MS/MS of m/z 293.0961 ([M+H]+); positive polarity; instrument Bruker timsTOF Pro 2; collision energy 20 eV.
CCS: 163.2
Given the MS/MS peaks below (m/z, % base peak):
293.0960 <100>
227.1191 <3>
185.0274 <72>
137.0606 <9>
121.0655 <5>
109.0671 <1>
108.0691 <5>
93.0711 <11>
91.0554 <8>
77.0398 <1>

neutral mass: 292.0882
precursor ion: C14H17N2O3S+
formula: C14H16N2O3S
rdbe: 8
groups: methoxy; aniline nitrogen; sulfonamide; benzene ring; pyridine
smiles: c1cc(C)cc(S(=O)(=O)Nc2ncccc2C)c1OC
